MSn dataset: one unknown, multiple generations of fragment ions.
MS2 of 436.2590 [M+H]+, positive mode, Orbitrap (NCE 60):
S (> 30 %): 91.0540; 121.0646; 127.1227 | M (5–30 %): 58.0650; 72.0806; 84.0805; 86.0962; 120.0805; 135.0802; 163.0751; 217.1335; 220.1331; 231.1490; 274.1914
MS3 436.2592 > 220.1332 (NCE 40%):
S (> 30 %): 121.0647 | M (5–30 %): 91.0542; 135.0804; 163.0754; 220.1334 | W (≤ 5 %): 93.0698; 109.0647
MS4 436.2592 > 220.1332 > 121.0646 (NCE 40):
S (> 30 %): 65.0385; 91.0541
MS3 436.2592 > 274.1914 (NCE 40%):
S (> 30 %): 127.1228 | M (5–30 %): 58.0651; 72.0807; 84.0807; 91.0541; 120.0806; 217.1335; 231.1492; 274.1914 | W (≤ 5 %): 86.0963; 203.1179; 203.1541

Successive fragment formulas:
C26H34N3O3+ -(C13H16N2O)-> C13H18NO2+ -(C5H9NO)-> C8H9O+
C26H34N3O3+ -(C10H10O2)-> C16H24N3O+
{"formula": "C26H33N3O3", "smiles": "COc1ccccc1CCC(=O)N1CCCN(C2CCN(Cc3ccccc3)C2=O)CC1", "name": "1-BENZYL-3-{4-[3-(2-METHOXYPHENYL)PROPANOYL]-1,4-DIAZEPAN-1-YL}PYRROLIDIN-2-ONE"}
